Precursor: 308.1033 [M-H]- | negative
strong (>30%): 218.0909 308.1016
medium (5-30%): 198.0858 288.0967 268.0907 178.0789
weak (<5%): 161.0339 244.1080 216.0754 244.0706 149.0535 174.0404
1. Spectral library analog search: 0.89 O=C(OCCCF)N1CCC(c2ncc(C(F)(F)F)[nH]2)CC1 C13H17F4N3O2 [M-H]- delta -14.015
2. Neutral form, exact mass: 309.1100
3. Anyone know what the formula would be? C12H15F4N3O2
4. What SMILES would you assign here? O=C(OCCF)N1CCC(c2ncc(C(F)(F)F)[nH]2)CC1
5. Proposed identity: 2-fluoroethyl 4-[5-(trifluoromethyl)-1H-imidazol-2-yl]piperidine-1-carboxylate
6. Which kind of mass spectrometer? Bruker timsTOF Pro 2
7. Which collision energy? 40 eV
8. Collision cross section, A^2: 178.4
